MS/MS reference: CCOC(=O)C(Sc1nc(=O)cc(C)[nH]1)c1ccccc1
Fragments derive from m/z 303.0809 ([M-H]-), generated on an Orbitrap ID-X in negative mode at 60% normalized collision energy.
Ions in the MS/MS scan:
peaks = {79.029: (8, "C4H3N2-"), 107.024: (100, "C5H3N2O-"), 137.006: (23, "C7H5OS-"), 147.014: 12, 149.006: (75, "C8H5OS-"), 228.035: (32, "C12H8N2OS-"), 229.043: (11, "C12H9N2OS-"), 230.051: (9, "C12H10N2OS-")}
